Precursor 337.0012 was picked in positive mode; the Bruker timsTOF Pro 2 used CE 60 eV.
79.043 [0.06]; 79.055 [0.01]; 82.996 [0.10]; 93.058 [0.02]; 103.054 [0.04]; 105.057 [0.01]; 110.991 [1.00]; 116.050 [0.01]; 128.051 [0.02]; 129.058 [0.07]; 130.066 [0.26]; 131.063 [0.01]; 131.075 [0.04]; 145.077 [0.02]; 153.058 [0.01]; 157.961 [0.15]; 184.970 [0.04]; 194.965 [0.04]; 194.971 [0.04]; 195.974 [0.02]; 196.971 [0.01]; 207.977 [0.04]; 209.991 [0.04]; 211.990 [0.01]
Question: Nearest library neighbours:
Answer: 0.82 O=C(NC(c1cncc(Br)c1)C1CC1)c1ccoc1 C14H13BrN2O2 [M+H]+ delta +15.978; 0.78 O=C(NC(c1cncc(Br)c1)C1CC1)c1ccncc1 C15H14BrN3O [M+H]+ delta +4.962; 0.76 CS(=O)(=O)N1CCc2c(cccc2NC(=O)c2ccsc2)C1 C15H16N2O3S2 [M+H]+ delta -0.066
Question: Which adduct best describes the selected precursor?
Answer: [M+H]+
Question: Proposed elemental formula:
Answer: C14H13BrN2OS
Question: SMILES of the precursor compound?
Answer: O=C(NC(c1cncc(Br)c1)C1CC1)c1ccsc1
